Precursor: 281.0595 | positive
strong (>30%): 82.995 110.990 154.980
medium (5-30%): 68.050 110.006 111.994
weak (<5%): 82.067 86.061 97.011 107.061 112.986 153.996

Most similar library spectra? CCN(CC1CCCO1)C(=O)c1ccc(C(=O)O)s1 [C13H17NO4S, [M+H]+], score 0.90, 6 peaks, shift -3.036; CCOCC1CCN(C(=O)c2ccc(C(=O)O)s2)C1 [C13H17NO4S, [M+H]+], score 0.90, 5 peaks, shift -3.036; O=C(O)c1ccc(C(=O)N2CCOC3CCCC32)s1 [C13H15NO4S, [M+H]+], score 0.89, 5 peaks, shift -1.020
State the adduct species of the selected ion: [M+H]+
Candidate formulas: C12H12N2O4S (+1.6 ppm), C10H9FN6OS (-7.3 ppm), C12H15ClF2OS (+7.9 ppm); 51 CHNOPSFCl formulas within 10 ppm
State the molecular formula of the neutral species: C12H12N2O4S
The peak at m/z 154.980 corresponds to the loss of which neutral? C6H10N2O
Inferred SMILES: Cc1noc(C)c1CNC(=O)c1ccc(C(=O)O)s1
Instrument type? Bruker timsTOF Pro 2
CE: 60 eV
CCS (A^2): 166.3
